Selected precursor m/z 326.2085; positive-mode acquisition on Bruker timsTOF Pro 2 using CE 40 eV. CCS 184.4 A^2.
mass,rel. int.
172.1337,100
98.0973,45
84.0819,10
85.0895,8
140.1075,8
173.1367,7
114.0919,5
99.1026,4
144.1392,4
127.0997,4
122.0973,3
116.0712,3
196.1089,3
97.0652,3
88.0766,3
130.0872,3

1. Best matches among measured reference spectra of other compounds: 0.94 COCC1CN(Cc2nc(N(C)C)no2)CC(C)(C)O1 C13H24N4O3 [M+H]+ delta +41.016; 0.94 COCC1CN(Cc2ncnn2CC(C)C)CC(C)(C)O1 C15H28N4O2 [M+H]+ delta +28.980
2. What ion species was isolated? [M+H]+
3. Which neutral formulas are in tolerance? C9H27N9O2S (+1.2 ppm), C16H27N3O4 (+3.3 ppm), C14H29F2N3OS (+3.9 ppm), C9H24FN9O3 (+8.0 ppm), C16H30ClF2NO (+8.7 ppm); 24 CHNOPSFCl formulas within 10 ppm
4. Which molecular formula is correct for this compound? C16H27N3O4
5. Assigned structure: COCC1CN(Cc2noc(C3CCOCC3)n2)CC(C)(C)O1
6. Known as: 6-(methoxymethyl)-2,2-dimethyl-4-{[5-(oxan-4-yl)-1,2,4-oxadiazol-3-yl]methyl}morpholine
